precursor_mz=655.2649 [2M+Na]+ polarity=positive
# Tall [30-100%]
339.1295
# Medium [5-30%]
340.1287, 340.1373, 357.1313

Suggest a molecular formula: C18H18F2N2O. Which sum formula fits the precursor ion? C36H36F4N4NaO2+. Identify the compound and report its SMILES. Cc1cc(F)ccc1-c1ccc(C(=O)N2CCC(N)C2)cc1F. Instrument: Bruker timsTOF Pro 2. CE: 20/40/60 eV combined. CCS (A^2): 262.2.
